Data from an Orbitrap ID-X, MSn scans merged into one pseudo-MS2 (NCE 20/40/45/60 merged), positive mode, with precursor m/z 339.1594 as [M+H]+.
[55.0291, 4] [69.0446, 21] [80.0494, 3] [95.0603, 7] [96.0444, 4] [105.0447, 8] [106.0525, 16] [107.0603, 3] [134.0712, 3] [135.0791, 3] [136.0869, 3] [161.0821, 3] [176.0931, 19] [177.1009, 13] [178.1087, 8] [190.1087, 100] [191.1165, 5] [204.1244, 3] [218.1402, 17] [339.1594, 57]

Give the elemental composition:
C14H22N6O2S
Precursor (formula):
C14H23N6O2S+
Loss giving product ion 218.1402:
C3H7NO2S
Moieties:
sulfonamide, piperazine
Write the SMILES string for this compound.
CCS(=O)(=O)N1CCN(c2nnc(-c3cccn3C)n2C)CC1
